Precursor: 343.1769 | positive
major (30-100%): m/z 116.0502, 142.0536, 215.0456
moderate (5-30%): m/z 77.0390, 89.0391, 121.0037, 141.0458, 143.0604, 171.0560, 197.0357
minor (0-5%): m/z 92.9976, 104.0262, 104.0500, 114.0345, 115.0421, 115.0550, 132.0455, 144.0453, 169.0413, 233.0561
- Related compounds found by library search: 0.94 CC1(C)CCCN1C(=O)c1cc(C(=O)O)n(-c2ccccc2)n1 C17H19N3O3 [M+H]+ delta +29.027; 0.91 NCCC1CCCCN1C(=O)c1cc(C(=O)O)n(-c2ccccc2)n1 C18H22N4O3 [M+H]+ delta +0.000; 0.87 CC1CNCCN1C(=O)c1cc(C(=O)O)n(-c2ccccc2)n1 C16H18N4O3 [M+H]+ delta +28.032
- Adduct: [M+H]+
- State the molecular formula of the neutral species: C18H22N4O3
- Main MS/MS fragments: 215.0456 C11H7N2O3+; 197.0357 C11H5N2O2+; 171.0560 C10H7N2O+; 143.0604 C9H7N2+; 142.0536 C9H6N2+; 141.0458 C9H5N2+; 121.0037 C5HN2O2+; 77.0390 C6H5+
- Fragment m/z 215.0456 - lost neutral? C7H16N2
- Compound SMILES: CN(C)C(CNC(=O)c1cc(C(=O)O)n(-c2ccccc2)n1)C1CC1
- Instrument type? Bruker timsTOF Pro 2
- Which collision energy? 60 eV
- Collision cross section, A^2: 189.8
